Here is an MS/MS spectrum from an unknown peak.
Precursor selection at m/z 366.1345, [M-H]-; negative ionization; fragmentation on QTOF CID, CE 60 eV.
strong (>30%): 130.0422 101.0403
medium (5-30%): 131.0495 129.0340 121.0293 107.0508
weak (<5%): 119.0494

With [M-H]- as the ion type, we get M = 366.1345 + 1.0073 = 367.1418.
Within 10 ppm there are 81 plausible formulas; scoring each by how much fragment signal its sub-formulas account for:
C21H21NO5 -0.5 ppm, 100%
C16H22ClN5O3 +1.8 ppm, 100%
C22H17N5O -4.2 ppm, 100%
Although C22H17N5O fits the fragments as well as C21H21NO5 does, the formula is C21H21NO5 (-0.5 ppm, RDBE 12).
Fragment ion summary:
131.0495 C9H7O-, loss of C12H13NO4
130.0422 C9H6O-, loss of C12H14NO4
129.0340 C9H5O-, loss of C12H15NO4
121.0293 C7H5O2-, loss of C14H15NO3
119.0494 C8H7O-, loss of C13H13NO4
107.0508 C7H7O-, loss of C14H13NO4
101.0403 C8H5-, loss of C13H15NO5
Bond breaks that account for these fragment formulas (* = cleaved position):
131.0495 *Cc1ccc2oc(*)cc2c1
130.0422 *Cc1ccc2oc(*)cc2c1
129.0340 *Cc1ccc2oc(*)cc2c1
119.0494 *C(*)c1cccc(OC)c1
Hit: 5-{[2-(3-methoxyphenyl)morpholin-4-yl]methyl}-1-benzofuran-2-carboxylic acid, C21H21NO5, c1(C(=O)O)cc2cc(CN3CCOC(c4cccc(OC)c4)C3)ccc2o1
Spatial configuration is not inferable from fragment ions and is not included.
